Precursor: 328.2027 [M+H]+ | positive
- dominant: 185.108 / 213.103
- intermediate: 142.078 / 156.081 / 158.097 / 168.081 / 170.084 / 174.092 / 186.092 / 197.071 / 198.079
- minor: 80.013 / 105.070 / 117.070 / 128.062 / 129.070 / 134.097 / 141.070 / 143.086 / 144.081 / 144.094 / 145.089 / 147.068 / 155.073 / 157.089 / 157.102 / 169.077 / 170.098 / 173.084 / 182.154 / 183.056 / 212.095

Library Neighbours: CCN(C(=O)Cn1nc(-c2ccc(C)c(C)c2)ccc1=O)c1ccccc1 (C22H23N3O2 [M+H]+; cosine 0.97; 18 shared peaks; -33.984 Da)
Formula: C19H25N3O2
Precursor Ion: C19H26N3O2+
Smiles: c1cc(C)c(C)cc1-c1ccc(=O)n(CC(=O)NCCC(C)C)n1
Instrument: Orbitrap ID-X
Collision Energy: NCE 60%
